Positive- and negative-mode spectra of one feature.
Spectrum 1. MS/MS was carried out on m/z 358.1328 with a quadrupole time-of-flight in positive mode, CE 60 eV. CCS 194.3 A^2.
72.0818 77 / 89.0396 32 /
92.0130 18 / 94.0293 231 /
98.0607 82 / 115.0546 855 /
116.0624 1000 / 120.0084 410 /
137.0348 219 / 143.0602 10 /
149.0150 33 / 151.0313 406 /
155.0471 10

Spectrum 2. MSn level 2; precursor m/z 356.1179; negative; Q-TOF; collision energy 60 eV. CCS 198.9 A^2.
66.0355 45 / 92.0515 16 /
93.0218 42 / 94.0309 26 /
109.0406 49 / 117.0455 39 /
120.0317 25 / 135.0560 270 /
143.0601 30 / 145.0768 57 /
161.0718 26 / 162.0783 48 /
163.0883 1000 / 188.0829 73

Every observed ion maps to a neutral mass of 357.1255 from 358.1328 as [M+H]+; 357.1252 from 356.1179 as [M-H]-.
{"formula": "C19H20ClN3O2", "fragments": "from the [M-H]- precursor, 188.0829 C10H10N3O-, 163.0883 C9H11N2O-, 145.0768 C9H9N2-, 135.0560 C7H7N2O-, 109.0406 C5H5N2O-", "smiles": "O=C(NC1CCc2c(Cl)cccc21)c1c[nH]c(C(=O)N2CCCC2)c1"}
